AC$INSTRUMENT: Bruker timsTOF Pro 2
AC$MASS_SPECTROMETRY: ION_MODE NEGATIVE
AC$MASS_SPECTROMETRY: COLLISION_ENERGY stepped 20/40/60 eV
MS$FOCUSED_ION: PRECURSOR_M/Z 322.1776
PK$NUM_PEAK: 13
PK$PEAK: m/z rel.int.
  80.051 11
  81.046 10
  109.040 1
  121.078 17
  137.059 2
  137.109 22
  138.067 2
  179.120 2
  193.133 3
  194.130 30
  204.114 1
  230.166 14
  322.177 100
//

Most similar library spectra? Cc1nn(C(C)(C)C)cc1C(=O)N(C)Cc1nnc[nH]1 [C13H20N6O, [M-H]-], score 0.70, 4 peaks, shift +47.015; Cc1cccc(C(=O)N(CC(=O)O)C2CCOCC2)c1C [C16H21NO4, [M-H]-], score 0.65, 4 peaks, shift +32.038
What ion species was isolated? [M-H]-
MolecularFormula: C16H25N3O4
Detected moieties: carboxylic acid, amide, pyrazole
Translate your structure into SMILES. Cc1cc(C(=O)N(CC(=O)O)C2CCOCC2)nn1C(C)(C)C
Proposed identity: 2-[1-(1-tert-butyl-5-methyl-1H-pyrazol-3-yl)-N-(oxan-4-yl)formamido]acetic acid
